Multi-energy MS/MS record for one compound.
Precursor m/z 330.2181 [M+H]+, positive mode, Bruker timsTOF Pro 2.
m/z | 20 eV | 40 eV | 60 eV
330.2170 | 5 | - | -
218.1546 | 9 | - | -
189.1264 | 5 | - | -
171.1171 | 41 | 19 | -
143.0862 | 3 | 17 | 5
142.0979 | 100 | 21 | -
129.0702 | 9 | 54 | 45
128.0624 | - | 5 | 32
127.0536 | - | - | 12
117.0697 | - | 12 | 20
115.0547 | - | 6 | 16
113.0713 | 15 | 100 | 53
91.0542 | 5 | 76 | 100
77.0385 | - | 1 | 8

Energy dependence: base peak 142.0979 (C6H12N3O+) at low CE -> 91.0542 (C7H7+) at high CE.
Fragment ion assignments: 171.1171 C13H15+, 143.0862 C11H11+, 142.0979 C6H12N3O+, 129.0702 C10H9+, 128.0624 C10H8+, 127.0536 C10H7+, 117.0697 C9H9+, 115.0547 C9H7+. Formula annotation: C19H27N3O2. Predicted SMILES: C1CCCC1(CO)C(NCc1nnc(C(C)C)o1)c1ccccc1.
